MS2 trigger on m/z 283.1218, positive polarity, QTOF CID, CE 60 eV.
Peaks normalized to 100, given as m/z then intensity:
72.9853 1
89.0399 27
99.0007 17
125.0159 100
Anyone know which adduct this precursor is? [M+H]+. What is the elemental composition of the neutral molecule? C14H19ClN2O2. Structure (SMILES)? NCC1CCCN1C(=O)COCc1ccccc1Cl. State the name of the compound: 1-[2-(aminomethyl)pyrrolidin-1-yl]-2-[(2-chlorophenyl)methoxy]ethan-1-one.
